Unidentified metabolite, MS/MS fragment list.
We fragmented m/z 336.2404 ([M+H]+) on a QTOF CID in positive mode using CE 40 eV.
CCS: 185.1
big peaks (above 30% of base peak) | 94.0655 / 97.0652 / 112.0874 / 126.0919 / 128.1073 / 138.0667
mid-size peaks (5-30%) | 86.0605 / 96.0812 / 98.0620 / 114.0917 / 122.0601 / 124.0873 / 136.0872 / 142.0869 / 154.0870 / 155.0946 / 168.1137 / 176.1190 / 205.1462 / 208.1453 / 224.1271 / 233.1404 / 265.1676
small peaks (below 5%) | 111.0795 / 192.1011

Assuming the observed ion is [M+H]+, M is 336.2404 - 1.0073 = 335.2331 Da.
With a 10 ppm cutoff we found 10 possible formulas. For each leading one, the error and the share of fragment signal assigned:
C14H30FN5O3 -0.4 ppm, 56%
C15H34N3O3P -2.0 ppm, 66%
C17H29N5O2 +3.0 ppm, 100%
C12H30ClN9 +5.5 ppm, 74%
C12H27F2N9 -7.8 ppm, 65%
The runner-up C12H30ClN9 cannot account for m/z 98.0620, which C17H29N5O2 explains as C5H8NO+.
We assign C17H29N5O2, which fits the MS/MS peaks best (+3.0 ppm; RDBE = 6).
Annotated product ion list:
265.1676 C13H21N4O2+, loss of pyrrolidine (C4H9N)
138.0667 C6H8N3O+, loss of C11H22N2O
128.1073 C7H14NO+, loss of C10H16N4O
126.0919 C7H12NO+, loss of C10H18N4O
112.0874 C5H10N3+, loss of C12H20N2O2
97.0652 C6H9O+, loss of C11H21N5O
94.0655 C6H8N+, loss of C11H22N4O2
Hit: N-(1,3-dimethyl-1H-pyrazol-5-yl)-2-[(2S,4S)-4-methoxy-2-[(pyrrolidin-1-yl)methyl]pyrrolidin-1-yl]acetamide, C17H29N5O2, COC1CC(CN2CCCC2)N(CC(=O)Nc2cc(C)nn2C)C1
